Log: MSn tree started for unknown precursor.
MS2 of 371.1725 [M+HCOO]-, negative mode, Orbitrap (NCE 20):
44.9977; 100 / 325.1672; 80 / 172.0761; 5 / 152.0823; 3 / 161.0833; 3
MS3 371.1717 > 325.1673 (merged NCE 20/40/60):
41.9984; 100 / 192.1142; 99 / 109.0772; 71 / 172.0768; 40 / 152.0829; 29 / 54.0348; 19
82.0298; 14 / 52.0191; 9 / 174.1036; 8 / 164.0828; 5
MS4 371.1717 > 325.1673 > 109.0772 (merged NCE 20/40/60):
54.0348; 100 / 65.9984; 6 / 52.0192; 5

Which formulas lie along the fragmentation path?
C19H23N4O4- -(CH2O2)-> C18H21N4O2- -(C12H12N2O2)-> C6H9N2-
formula	C18H22N4O2
smiles	C(C)c1nn(C)cc1C(=O)NC1CCC(=O)NC1c1ccccc1
